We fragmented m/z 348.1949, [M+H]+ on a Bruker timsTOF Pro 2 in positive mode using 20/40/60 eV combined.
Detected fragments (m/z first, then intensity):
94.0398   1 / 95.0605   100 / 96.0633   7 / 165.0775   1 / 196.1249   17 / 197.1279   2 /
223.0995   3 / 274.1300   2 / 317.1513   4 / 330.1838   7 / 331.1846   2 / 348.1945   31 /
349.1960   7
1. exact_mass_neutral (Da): 347.1870
2. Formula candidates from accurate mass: C15H29N3O4S (-0.7 ppm), C16H22FN7O (+1.8 ppm), C11H22F5N7 (+5.6 ppm), C13H28F3N3O2S (+6.3 ppm), C11H25N9O2S (+7.0 ppm); 35 CHNOPSFCl formulas within 10 ppm
3. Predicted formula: C16H22FN7O
4. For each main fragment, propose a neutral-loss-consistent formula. 330.1838 C16H21FN7+; 317.1513 C15H18FN6O+; 196.1249 C10H15FN3+; 95.0605 C5H7N2+
5. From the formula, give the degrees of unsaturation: 9
6. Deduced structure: CN(CC1CC(F)CN1Cc1ccnn1C)C(=O)c1nccnc1N
